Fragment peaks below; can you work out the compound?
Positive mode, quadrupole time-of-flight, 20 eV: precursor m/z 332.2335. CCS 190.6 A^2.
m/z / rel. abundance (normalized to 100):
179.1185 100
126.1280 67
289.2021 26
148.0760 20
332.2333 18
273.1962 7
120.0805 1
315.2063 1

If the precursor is [M+H]+, then M = 332.2335 - 1.0073 = 331.2262 Da.
formula_candidates=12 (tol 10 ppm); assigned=C19H29N3O2; error=+0.7 ppm; rdbe=7
Top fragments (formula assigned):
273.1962 C17H25N2O+, loss of C2H5NO
179.1185 C10H15N2O+, loss of C9H15NO
148.0760 C9H10NO+, loss of C10H20N2O
126.1280 C8H16N+, loss of C11H14N2O2
The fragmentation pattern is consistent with CNC(=O)c1ccc(CN(C)C(=O)C(N)CC2CCCCC2)cc1, formula C19H29N3O2.
